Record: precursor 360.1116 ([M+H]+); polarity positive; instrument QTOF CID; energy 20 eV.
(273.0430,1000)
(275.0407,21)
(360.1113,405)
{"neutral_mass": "359.1037", "candidate_formulas": "C18H18ClN3O3 (+1.8 ppm), C11H21NO12 (-5.7 ppm), C11H23ClFN5OS2 (+7.4 ppm), C9H19F2N7O2S2 (+9.3 ppm); 91 CHNOPSFCl formulas within 10 ppm", "formula": "C18H18ClN3O3", "smiles": "Cc1ccc(NC(=O)c2ccc(Cl)cn2)cc1C(=O)N1CCOCC1", "name": "5-chloro-N-[4-methyl-3-(morpholine-4-carbonyl)phenyl]pyridine-2-carboxamide"}
